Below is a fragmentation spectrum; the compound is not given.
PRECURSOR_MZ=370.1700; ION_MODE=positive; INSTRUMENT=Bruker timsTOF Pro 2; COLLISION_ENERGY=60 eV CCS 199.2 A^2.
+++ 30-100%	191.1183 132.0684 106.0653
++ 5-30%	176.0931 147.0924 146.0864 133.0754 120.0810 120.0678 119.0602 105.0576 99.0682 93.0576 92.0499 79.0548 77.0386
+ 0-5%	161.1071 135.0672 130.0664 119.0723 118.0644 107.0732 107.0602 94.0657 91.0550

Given [M+H]+, one obtains M = 370.1700 - 1.0073 = 369.1627 Da.
Candidate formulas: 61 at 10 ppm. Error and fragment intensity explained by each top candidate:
C19H23N5OS +1.1 ppm, 100%
C16H21F2N5O3 +4.0 ppm, 100%
C21H24ClN3O +5.2 ppm, 100%
Fragment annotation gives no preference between C19H23N5OS and C16H21F2N5O3; C19H23N5OS is the formula (+1.1 ppm, RDBE 11).
Fragment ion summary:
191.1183 C11H15N2O+, loss of C8H9N3S
147.0924 C9H11N2+, loss of C10H13N3OS
133.0754 C8H9N2+, loss of C11H15N3OS
132.0684 C8H8N2+, loss of C11H16N3OS
119.0602 C7H7N2+, loss of C12H17N3OS
92.0499 C6H6N+, loss of C13H18N4OS
77.0386 C6H5+, loss of C13H19N5OS
Proposed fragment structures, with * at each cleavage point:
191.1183 *Cc1ccc(N2CCOC(C)C2)nc1
92.0499 *Cc1ccc(*)nc1
The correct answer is 2,5-dimethyl-N-{[6-(2-methylmorpholin-4-yl)pyridin-3-yl]methyl}thieno[2,3-d]pyrimidin-4-amine, C19H23N5OS, SMILES Cc1nc(NCc2ccc(N3CCOC(C)C3)nc2)c2c(C)csc2n1.
